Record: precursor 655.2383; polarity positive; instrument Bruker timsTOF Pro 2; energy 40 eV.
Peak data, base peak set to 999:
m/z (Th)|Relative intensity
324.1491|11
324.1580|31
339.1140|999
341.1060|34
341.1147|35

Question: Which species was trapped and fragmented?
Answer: [2M+Na]+
Question: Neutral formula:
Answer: C17H20N2O2S
Question: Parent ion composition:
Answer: C34H40N4NaO4S2+
Question: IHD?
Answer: 9
